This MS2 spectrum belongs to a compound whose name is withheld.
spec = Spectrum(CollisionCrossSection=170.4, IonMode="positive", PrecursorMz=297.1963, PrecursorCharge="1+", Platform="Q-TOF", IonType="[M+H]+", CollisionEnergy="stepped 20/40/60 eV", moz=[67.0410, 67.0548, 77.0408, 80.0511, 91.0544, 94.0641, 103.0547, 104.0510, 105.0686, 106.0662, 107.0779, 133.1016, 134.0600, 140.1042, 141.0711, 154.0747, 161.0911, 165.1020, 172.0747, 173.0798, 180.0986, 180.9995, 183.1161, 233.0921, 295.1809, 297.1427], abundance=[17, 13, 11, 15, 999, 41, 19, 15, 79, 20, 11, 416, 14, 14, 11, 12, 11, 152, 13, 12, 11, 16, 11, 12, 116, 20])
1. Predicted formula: C19H24N2O
2. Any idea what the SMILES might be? CC(C)C(c1ccccc1)N(C)CC(=O)Nc1ccccc1
3. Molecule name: 2-[methyl(2-methyl-1-phenylpropyl)amino]-N-phenylacetamide
